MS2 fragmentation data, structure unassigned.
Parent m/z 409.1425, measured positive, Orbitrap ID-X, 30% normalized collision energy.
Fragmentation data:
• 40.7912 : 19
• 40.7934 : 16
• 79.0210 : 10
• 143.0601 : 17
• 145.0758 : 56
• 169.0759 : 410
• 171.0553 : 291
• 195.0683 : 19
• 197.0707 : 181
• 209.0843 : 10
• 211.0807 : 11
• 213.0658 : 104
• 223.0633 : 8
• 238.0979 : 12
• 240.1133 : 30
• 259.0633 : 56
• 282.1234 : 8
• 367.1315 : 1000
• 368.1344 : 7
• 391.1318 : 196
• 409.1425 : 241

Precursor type [M+H]+; M(neutral) = 409.1425 - 1.0073 = 408.1352 Da.
95 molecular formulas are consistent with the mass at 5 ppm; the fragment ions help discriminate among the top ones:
C22H21ClN4O2 -0.2 ppm, 97%
C21H21N4O3P +0.2 ppm, 97%
C19H24N2O6S -0.7 ppm, 98%
C11H19F2N10O3P +1.2 ppm, 98%
C17H18F2N6O4 -1.3 ppm, 98%
NOTE: C22H21ClN4O2 and C19H24N2O6S tie on coverage -> reporting C22H21ClN4O2 (-0.2 ppm, RDBE 14)
My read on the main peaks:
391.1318 C22H20ClN4O+, loss of water (H2O)
367.1315 C20H20ClN4O+, loss of ketene (C2H2O)
240.1133 C14H14N3O+, loss of C8H8ClNO
213.0658 C12H9N2O2+, loss of C10H13ClN2
197.0707 C12H9N2O+, loss of C10H13ClN2O
171.0553 C10H7N2O+, loss of C12H15ClN2O
169.0759 C11H9N2+, loss of C11H13ClN2O2
145.0758 C9H9N2+, loss of C13H13ClN2O2
Bond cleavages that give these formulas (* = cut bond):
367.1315 *Nc1cccc2c(C(=O)N3CCN(c4ccccc4Cl)CC3)ccnc12
240.1133 *c1cccc2c(C(=O)N3CCN(*)CC3)ccnc12
213.0658 *C(=O)c1ccnc2c(NC(C)=O)cccc12
145.0758 *Nc1cccc2c(*)ccnc12
It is N-{4-[4-(2-CHLOROPHENYL)PIPERAZINE-1-CARBONYL]QUINOLIN-8-YL}ACETAMIDE, C22H21ClN4O2; SMILES string CC(=O)Nc1cccc2c(C(=O)N3CCN(c4ccccc4Cl)CC3)ccnc12.
